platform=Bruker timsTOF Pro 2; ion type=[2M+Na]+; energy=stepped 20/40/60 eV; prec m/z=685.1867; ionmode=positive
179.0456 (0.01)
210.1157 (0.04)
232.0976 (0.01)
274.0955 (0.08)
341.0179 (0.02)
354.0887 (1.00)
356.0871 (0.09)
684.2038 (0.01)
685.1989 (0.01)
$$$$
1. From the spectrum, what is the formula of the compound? C16H17N3O3S
2. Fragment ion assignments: 274.0955 C15H13N3NaO+
3. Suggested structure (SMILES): CS(=O)(=O)C1(c2nc(-c3cccc4[nH]ccc34)no2)CCCC1
4. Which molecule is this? 4-[5-(1-methanesulfonylcyclopentyl)-1,2,4-oxadiazol-3-yl]-1H-indole
